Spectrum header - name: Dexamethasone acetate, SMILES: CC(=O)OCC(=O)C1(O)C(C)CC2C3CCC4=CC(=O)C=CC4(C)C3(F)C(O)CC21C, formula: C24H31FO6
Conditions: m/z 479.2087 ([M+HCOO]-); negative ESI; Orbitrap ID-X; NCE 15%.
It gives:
44.9976:613[CHO2-] 59.0132:999[C2H3O2-] 101.0237:56[C4H5O3-] 353.1742:224[C22H25O4-] 361.1804:266[C24H25O3-] 373.1807:115 391.1909:87 403.1906:53[C23H28FO5-] 413.1952:110[C24H29O6-] 415.1907:37[C24H28FO5-] 433.2016:803[C24H30FO6-] 479.2067:89
